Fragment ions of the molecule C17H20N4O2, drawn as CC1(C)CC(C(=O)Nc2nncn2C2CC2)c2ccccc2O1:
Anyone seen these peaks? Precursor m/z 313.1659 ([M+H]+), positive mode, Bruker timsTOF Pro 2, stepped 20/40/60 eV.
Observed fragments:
91.055 (129) C7H7+
105.070 (53) C8H9+
107.050 (133) C7H7O+
119.050 (105) C8H7O+
125.083 (763) C5H9N4+
133.029 (64) C8H5O2+
133.065 (66) C9H9O+
146.074 (78)
161.097 (380) C11H13O+
229.109 (139) C12H13N4O+
257.104 (168) C13H13N4O2+
313.167 (999) C17H21N4O2+
